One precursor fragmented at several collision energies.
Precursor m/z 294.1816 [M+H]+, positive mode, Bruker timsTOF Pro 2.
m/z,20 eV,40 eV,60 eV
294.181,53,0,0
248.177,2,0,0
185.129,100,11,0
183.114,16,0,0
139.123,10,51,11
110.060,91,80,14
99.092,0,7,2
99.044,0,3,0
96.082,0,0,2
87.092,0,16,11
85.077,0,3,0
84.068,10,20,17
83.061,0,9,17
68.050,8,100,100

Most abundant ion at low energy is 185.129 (C9H17N2O2+); at high energy it is 68.050 (C4H6N+).
1. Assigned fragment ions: 185.129 C9H17N2O2+, 183.114 C9H15N2O2+, 139.123 C8H15N2+, 110.060 C6H8NO+, 87.092 C4H11N2+, 84.068 C4H8N2+, 83.061 C4H7N2+, 68.050 C4H6N+
2. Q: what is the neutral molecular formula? C15H23N3O3
3. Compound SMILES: Cc1noc(C)c1CN1CCN(C(C(=O)O)C2CC2)CC1
4. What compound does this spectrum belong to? 2-cyclopropyl-2-{4-[(3,5-dimethyl-1,2-oxazol-4-yl)methyl]piperazin-1-yl}acetic acid
